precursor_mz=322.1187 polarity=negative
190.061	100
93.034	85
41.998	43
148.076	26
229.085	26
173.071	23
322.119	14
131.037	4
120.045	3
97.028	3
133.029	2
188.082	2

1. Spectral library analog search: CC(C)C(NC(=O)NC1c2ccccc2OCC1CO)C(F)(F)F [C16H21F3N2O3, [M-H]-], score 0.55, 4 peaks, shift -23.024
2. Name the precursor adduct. [M-H]-
3. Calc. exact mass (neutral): 323.1270
4. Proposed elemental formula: C18H17N3O3
5. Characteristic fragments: 41.998 = cyanate
6. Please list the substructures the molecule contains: amide, benzene ring
7. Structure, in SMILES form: O=C(CCc1ccccc1)Nc1nnc(COc2ccccc2)o1
8. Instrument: Orbitrap ID-X
9. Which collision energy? 20% (normalized)
